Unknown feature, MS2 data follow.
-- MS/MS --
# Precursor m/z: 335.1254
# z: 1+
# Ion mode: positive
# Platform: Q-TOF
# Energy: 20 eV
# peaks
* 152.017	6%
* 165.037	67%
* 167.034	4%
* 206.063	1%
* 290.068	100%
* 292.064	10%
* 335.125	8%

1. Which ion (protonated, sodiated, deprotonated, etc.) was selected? [M+H]+
2. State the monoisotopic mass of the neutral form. 334.1174
3. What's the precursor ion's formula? C17H23N2OS2+
4. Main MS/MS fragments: 290.068 C15H16NOS2+; 165.037 C9H9OS+; 152.017 C7H6NOS+
5. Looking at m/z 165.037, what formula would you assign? C9H9OS+
6. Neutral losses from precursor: C2H7N (dimethylamine or ethylamine) to 290.068
7. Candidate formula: C17H22N2OS2
8. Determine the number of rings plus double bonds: 8
9. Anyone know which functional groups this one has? amide; tertiary amine; thiophene
10. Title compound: N-[2-(dimethylamino)-2-(thiophen-2-yl)ethyl]-4,5,6,7-tetrahydro-1-benzothiophene-3-carboxamide
11. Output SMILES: CN(C)C(CNC(=O)c1csc2c1CCCC2)c1cccs1
